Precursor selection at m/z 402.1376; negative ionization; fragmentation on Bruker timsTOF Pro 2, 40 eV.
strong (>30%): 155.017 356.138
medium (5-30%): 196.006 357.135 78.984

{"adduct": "[M+HCOO]-", "neutral_mass": "357.1399", "candidate_formulas": "C20H23NO3S (-1.3 ppm), C20H21ClFN3 (-3.9 ppm), C18H22F3NOS (+5.5 ppm), C16H25ClN3O2P (+5.9 ppm), C19H26Cl2FN (-9.1 ppm); 70 CHNOPSFCl formulas within 10 ppm", "formula": "C20H23NO3S", "precursor_ion": "C21H24NO5S-", "smiles": "CS(=O)(=O)c1cccc(C(=O)NCC2(c3ccccc3)CCCC2)c1"}
